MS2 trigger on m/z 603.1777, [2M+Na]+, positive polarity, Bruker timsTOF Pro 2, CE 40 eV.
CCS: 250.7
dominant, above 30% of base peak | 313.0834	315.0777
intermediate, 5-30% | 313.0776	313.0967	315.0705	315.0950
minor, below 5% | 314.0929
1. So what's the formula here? C14H15ClN4O
